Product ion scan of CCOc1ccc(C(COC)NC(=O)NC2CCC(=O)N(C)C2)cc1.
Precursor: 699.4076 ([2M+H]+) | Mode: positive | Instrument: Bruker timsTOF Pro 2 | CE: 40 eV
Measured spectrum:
91.055 3 C7H7+
129.103 4 C6H13N2O+
147.081 8 C10H11O+
172.109 17 C7H14N3O2+
179.107 100 C11H15O2+
350.208 5 C18H28N3O4+
